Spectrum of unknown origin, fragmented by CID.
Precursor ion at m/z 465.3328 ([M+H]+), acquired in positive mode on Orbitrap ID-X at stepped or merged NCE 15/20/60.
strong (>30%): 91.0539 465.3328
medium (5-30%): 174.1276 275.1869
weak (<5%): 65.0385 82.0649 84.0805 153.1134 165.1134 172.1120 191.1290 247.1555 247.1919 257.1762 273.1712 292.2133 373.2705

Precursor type [M+H]+; M(neutral) = 465.3328 - 1.0073 = 464.3255 Da.
Against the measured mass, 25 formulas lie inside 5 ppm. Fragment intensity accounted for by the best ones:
C27H48N2S2 -0.8 ppm, 94%
C27H40N6O -1.8 ppm, 100%
C24H41FN6O2 -4.3 ppm, 100%
Tie-break: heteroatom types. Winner C27H40N6O (-1.8 ppm, RDBE 11); runner-up C24H41FN6O2 needs more element kinds.
Reading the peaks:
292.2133 C15H26N5O+, loss of C12H15N
275.1869 C15H23N4O+, loss of C12H18N2
273.1712 C15H21N4O+, loss of C12H20N2
174.1276 C12H16N+, loss of C15H25N5O
165.1134 C8H13N4+, loss of C19H28N2O
91.0539 C7H7+, loss of C20H34N6O; benzyl/tropylium
82.0649 C5H8N+, loss of C22H33N5O
Possible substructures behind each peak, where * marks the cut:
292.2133 *NC(=O)CCC1CCN(c2cc(NCCC)ncn2)CC1
275.1869 *C(=O)CCC1CCN(c2cc(NCCC)ncn2)CC1
273.1712 *C(=O)CCC1CCN(c2cc(NCCC)ncn2)CC1
174.1276 *C1CCN(Cc2ccccc2)CC1
The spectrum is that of N-(1-benzylpiperidin-4-yl)-3-{1-[6-(propylamino)pyrimidin-4-yl]piperidin-4-yl}propanamide, C27H40N6O, SMILES CCCNc1cc(N2CCC(CCC(=O)NC3CCN(Cc4ccccc4)CC3)CC2)ncn1.
